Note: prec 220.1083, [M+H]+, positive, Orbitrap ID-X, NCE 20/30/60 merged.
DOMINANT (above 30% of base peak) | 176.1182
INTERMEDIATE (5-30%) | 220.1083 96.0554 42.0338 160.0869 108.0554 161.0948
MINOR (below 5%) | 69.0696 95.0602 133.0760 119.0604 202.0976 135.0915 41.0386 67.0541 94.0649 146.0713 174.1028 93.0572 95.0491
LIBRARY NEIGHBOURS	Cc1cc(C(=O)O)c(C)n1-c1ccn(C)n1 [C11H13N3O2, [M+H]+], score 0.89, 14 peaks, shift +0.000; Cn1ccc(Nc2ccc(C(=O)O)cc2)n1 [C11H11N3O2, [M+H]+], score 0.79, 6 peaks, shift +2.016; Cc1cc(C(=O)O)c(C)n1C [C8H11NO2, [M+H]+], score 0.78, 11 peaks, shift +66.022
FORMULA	C11H13N3O2
FRAGMENTS	176.1182 C10H14N3+, 161.0948 C9H11N3+, 160.0869 C9H10N3+
SMILES	Cc1cc(C(=O)O)c(C)n1-c1cnn(C)c1
